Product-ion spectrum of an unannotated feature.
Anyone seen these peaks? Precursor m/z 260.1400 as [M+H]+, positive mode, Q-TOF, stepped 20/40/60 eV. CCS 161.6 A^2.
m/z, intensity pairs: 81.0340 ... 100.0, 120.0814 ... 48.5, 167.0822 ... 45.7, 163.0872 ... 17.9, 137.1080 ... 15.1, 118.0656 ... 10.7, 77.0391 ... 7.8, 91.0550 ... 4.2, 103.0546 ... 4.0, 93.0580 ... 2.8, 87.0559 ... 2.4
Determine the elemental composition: C14H17N3O2. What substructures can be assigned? aniline nitrogen, urea, benzene ring, furan. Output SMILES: O=C(NCCNc1ccccc1)NCc1ccco1.
